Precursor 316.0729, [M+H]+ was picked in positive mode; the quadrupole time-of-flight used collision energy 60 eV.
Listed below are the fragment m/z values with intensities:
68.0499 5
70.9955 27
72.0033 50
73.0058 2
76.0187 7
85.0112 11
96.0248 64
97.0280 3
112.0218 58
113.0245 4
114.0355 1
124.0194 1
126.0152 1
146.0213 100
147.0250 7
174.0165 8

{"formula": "C13H12F3N3OS", "smiles": "Cc1csc(CN(C)C(=O)c2cccnc2C(F)(F)F)n1"}
